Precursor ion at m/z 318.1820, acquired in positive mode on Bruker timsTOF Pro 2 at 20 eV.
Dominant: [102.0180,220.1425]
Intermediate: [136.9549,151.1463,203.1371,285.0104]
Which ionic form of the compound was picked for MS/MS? [M+H]+. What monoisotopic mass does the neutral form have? 317.1739. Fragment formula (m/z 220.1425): C12H18N3O+. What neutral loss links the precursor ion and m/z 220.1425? C5H6O2. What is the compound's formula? C17H23N3O3. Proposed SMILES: CCc1cccnc1C(=O)N1CCN(C(=O)C2CCCO2)CC1.
